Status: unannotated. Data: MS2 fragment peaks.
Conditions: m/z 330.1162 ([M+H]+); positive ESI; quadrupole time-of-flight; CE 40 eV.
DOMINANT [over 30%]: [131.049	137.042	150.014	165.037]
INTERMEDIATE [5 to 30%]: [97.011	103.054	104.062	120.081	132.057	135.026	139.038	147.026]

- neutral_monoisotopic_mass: 329.1086
- Deduce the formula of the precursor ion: C18H20NO3S+
- Which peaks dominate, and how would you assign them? 165.037 C9H9OS+, 150.014 C8H6OS+, 137.042 C8H9S+, 131.049 C9H7O+, 103.054 C8H7+
- What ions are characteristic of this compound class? 120.081 = phenylalanine immonium
- Candidate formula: C18H19NO3S
- Total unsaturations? 10
- What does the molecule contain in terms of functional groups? carboxylic acid, amide, benzene ring, thiophene
- Give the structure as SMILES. C(c1ccccc1)C(NC(=O)C1CC1c1sccc1C)C(=O)O
